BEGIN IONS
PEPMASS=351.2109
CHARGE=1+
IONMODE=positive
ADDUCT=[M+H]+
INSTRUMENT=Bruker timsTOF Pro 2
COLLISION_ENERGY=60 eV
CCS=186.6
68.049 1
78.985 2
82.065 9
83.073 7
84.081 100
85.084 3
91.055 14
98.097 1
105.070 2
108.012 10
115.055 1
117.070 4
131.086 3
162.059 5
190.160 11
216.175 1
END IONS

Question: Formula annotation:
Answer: C19H30N2O2S
Question: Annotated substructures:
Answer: tertiary amine, sulfonamide, benzene ring, piperidine
Question: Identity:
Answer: 1'-methanesulfonyl-4-(2-phenylethyl)-1,4'-bipiperidine
Question: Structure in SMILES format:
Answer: CS(=O)(=O)N1CCC(N2CCC(CCc3ccccc3)CC2)CC1
